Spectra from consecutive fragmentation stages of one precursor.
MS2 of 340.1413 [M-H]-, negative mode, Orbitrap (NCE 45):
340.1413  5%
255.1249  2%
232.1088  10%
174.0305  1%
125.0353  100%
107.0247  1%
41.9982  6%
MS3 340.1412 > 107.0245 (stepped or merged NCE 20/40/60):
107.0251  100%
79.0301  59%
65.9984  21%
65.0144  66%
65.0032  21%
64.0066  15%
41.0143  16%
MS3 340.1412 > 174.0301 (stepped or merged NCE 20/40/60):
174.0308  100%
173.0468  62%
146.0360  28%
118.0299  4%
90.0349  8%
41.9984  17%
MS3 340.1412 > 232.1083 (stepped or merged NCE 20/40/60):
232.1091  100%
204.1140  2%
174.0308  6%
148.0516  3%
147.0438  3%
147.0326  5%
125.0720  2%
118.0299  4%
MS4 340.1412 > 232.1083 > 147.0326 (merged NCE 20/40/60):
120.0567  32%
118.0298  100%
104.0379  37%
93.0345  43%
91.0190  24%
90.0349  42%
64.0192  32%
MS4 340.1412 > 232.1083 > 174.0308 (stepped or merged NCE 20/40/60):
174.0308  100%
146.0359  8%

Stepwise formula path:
C17H18N5O3- -(C12H15N3O2)-> C5H3N2O-
C17H18N5O3- -(C9H14N2O)-> C8H4N3O2-
C17H18N5O3- -(C5H4N2O)-> C12H14N3O2- -(C4H10)-> C8H4N3O2-
What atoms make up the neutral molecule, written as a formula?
C17H19N5O3
Canonical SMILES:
c1ccc(-c2cc(NC(=O)C(C)(C)C)n(-c3nc(=O)cc(C)[nH]3)n2)o1
Name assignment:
N-(3-(furan-2-yl)-1-(4-methyl-6-oxo-1,6-dihydropyrimidin-2-yl)-1H-pyrazol-5-yl)pivalamide
